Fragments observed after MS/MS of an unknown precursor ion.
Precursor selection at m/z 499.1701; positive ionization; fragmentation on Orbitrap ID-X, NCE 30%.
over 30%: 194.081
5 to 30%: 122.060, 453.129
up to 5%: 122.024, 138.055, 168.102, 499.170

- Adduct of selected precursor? [M+H]+
- Exact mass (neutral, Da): 498.1627
- Determine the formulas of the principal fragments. 453.129 C22H16F3N6O2+, 194.081 C10H12NO3+, 122.060 C7H8NO+
- Loss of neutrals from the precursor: C2H6O (ethanol) to 453.129
- Formula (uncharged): C24H21F3N6O3
- Which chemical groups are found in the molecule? amide, pyridine, pyrazole, trifluoromethyl
- Structure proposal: CCOCCn1cc(C(=O)Nc2ccc(-n3nc(-c4cccnc4)cc3C(F)(F)F)cn2)ccc1=O
